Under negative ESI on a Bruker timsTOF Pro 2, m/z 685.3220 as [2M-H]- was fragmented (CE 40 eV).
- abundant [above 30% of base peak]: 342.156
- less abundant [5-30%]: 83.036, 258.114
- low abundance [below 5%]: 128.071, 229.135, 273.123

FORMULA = C17H21N5O3
FRAGMENTS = 342.156 C17H20N5O3-, 258.114 C15H16NO3-, 83.036 C2H3N4-
SMILES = OC(=O)C1CCCN(C(=O)C(Cc2ccccc2)n2nnnc2C)C1
NAME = 1-[2-(5-methyl-1H-1,2,3,4-tetrazol-1-yl)-3-phenylpropanoyl]piperidine-3-carboxylic acid
